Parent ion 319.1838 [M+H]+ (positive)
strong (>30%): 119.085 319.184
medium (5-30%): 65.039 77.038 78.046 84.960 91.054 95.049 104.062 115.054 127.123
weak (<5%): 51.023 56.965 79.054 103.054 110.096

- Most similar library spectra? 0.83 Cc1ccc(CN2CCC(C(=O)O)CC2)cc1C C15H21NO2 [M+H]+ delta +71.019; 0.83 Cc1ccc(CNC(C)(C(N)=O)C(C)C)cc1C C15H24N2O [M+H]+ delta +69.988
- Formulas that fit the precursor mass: C18H26N2OS (-0.2 ppm), C10H22N8O4 (+0.4 ppm), C17H28ClFO2 (+1.1 ppm), C15H24F2N2O3 (+3.2 ppm), C13H26F4N2S (+3.9 ppm); 12 CHNOPSFCl formulas within 5 ppm
- Deduce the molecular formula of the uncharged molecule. C18H26N2OS
- Best-matching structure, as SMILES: Cc1cc(C)cc(CSCC(=O)NN=C2CCCCCC2)c1
- MS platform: Orbitrap ID-X, MSn scans merged into one pseudo-MS2
- Collision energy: merged NCE 20/30/40/60
